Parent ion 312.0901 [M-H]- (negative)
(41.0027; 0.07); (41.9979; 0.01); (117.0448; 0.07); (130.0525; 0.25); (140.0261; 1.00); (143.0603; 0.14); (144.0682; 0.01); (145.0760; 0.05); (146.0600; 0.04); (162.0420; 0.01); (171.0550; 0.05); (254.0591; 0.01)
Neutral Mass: 313.0982
Formula: C17H16ClN3O
Precursor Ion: C17H15ClN3O-
Smiles: N(C(=O)CCc1ccc2nc[nH]c2c1)c1ccc(C)c(Cl)c1
Name: 3-(1H-1,3-BENZODIAZOL-5-YL)-N-(3-CHLORO-4-METHYLPHENYL)PROPANAMIDE
Instrument: Orbitrap ID-X
Collision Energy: 60% (normalized)
